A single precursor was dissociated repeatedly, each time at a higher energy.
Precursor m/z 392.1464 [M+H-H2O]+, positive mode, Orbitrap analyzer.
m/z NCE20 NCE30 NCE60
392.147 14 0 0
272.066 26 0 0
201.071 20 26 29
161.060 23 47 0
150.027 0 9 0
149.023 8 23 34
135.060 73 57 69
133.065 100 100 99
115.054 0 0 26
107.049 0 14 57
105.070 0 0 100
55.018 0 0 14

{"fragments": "201.071 C13H10FO+; 161.060 C10H9O2+; 135.060 C9H8F+; 115.054 C9H7+; 107.049 C7H7O+; 105.070 C8H9+; 55.018 C3H3O+", "formula": "C24H21F2NO3", "class": "Lactams / Beta lactams", "smiles": "O=C1C(CCC(O)c2ccc(F)cc2)C(c2ccc(O)cc2)N1c1ccc(F)cc1", "name": "Ezetimibe"}
